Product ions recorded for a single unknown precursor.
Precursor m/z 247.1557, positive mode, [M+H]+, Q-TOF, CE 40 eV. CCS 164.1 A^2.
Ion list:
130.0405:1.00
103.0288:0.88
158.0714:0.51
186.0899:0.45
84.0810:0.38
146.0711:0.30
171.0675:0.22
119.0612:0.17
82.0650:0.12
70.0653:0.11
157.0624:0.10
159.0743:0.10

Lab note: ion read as [M+H]+, so M = 247.1557 - 1.0073 = 246.1484 Da.
Within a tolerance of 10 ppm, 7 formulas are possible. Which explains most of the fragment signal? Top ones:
C13H18N4O +1.5 ppm, 90%
C10H19FN4O2 -3.2 ppm, 14%
C11H23N2O2P -5.2 ppm, 19%
C8H18F4N4 +6.8 ppm, 27%
Top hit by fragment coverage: C13H18N4O [+1.5 ppm, RDBE 7]
Main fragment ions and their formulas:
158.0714 C9H8N3+, loss of C4H11NO
146.0711 C8H8N3+, loss of C5H11NO
130.0405 C7H4N3+, loss of C6H15NO
103.0288 C6H3N2+, loss of C7H16N2O
84.0810 C5H10N+, loss of C8H9N3O
All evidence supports C13H18N4O with the connectivity COCCN1CCN(c2ccc(C#N)nc2)CC1.
